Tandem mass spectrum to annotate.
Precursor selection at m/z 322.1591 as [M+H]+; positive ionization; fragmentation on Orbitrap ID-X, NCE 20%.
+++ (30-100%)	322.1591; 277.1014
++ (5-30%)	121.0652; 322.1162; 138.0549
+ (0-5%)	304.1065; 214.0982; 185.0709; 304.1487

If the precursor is [M+H]+, then M = 322.1591 - 1.0073 = 321.1518 Da.
16 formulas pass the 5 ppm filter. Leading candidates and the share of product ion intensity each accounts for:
C24H19N +0.2 ppm, 49%
C10H22F3N3O5 +2.1 ppm, 52%
C16H23N3O2S +2.3 ppm, 84%
C15H25ClFNO3 +3.5 ppm, 52%
C14H25FNO4P +4.0 ppm, 81%
With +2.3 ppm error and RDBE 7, C16H23N3O2S fits the fragments better than the alternatives.
Which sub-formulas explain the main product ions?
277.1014 C14H17N2O2S+, loss of dimethylamine or ethylamine (C2H7N)
138.0549 C7H8NO2+, loss of C9H16N2S
Bond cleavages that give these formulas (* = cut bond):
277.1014 *CCCNC(=O)CC1Sc2ccc(C)cc2NC1=O
These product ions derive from C(=O)(CC1Sc2ccc(C)cc2NC1=O)NCCCN(C)C, molecular formula C16H23N3O2S.
